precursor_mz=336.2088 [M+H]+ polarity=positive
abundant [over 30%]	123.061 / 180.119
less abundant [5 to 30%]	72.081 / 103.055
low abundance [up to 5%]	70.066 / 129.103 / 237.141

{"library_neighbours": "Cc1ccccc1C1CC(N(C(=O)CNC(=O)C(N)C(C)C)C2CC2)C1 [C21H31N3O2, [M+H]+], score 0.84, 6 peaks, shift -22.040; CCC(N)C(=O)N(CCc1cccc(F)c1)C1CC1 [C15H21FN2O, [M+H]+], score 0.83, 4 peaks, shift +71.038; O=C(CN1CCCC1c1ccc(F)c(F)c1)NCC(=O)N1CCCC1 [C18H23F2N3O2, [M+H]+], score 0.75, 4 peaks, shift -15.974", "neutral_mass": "335.2009", "formula": "C18H26FN3O2", "fragments": "180.119 C11H15FN+; 123.061 C8H8F+; 72.081 C4H10N+", "rdbe": "7", "smiles": "CC(C)C(N)C(=O)NCC(=O)N(CCc1cccc(F)c1)C1CC1", "instrument": "Bruker timsTOF Pro 2", "collision_energy": "40 eV", "ccs": "173.4"}
